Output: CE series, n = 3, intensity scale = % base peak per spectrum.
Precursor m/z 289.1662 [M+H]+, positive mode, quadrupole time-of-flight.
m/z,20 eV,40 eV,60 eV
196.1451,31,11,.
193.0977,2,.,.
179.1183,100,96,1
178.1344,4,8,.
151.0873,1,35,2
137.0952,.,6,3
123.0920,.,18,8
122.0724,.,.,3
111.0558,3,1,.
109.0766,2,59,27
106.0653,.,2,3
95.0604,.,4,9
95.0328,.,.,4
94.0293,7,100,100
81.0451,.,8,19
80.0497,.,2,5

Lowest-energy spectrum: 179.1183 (C10H15N2O+) on top. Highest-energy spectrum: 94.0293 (C5H4NO+) on top.
Fragments: 196.1451 C10H18N3O+; 179.1183 C10H15N2O+; 151.0873 C8H11N2O+; 123.0920 C7H11N2+; 109.0766 C6H9N2+; 94.0293 C5H4NO+; 81.0451 C4H5N2+
Formula: C15H20N4O2
Smiles: CCn1cc(C2OCCCC2NC(=O)c2cc[nH]c2)cn1
